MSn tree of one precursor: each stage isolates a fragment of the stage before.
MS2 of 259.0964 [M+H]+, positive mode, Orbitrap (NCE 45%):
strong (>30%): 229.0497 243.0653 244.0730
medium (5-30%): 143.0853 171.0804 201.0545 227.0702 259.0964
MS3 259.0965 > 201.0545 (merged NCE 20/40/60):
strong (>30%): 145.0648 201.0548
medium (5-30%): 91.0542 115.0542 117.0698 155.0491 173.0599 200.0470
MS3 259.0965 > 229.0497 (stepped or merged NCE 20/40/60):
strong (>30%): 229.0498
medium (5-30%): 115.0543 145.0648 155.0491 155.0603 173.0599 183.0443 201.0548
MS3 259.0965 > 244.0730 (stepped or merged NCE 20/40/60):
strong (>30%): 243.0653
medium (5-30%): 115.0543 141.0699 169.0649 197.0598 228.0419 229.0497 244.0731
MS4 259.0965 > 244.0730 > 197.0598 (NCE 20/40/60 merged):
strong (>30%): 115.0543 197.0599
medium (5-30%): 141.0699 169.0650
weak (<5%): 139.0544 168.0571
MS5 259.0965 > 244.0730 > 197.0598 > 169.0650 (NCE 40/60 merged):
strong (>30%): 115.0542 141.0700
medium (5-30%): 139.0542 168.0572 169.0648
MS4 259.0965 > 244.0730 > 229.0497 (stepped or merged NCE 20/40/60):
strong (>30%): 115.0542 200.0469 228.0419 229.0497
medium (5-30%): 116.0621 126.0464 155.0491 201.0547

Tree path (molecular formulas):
C15H15O4+ -(C3H6O)-> C12H9O3+
C15H15O4+ -(C2H6)-> C13H9O4+
C15H15O4+ -(CH3)-> C14H12O4+ -(CH3O2)-> C13H9O2+ -(CO)-> C12H9O+
C15H15O4+ -(CH3)-> C14H12O4+ -(CH3)-> C13H9O4+
Q: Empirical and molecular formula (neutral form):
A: C15H14O4
Q: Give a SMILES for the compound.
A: COc1c2c(cc3ccc(=O)oc13)C=CC(C)(C)O2
Q: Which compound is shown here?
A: Luvangetin
Q: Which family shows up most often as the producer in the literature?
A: Rutaceae
